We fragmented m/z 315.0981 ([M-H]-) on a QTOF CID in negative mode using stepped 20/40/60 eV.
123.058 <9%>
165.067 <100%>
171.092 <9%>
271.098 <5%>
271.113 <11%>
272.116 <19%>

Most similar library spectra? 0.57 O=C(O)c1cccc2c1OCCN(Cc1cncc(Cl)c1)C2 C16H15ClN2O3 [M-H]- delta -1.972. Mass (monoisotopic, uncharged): 316.1059. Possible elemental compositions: C16H16N2O5 (-1.7 ppm), C11H16F4N2O4 (+2.4 ppm), C15H22FO2PS (-2.7 ppm), C16H22ClFOS (-3.2 ppm); 59 CHNOPSFCl formulas within 10 ppm. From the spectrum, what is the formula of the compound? C16H16N2O5. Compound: 4-(2,5-dimethyl-1,3-oxazole-4-carbonyl)-2,3,4,5-tetrahydro-1,4-benzoxazepine-5-carboxylic acid. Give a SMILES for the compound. Cc1nc(C(=O)N2CCOc3ccccc3C2C(=O)O)c(C)o1.
